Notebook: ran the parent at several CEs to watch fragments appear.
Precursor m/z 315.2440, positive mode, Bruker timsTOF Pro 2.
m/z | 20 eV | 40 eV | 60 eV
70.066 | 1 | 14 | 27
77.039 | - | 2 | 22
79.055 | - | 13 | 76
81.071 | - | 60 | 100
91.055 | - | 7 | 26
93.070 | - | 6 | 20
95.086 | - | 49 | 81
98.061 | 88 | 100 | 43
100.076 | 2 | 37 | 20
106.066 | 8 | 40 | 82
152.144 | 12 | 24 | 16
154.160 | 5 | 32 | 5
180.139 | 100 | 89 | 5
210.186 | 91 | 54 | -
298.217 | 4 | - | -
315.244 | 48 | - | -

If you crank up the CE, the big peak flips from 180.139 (C11H18NO+) to 81.071 (C6H9+).
Which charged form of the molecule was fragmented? [M+H]+. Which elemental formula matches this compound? C20H30N2O. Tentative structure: CC(C(=O)N1CCCC1CC1CCCC1)C(N)c1ccccc1.
